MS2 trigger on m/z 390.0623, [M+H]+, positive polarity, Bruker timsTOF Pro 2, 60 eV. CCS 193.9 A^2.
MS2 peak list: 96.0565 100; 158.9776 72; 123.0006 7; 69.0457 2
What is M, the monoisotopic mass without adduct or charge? 389.0559
Ion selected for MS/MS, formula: C16H14Cl2N7O+
m/z 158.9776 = C7H5Cl2+
Formula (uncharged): C16H13Cl2N7O
Give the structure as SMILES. Cn1ncnc1Cn1cnc2c(cnn2Cc2ccc(Cl)cc2Cl)c1=O
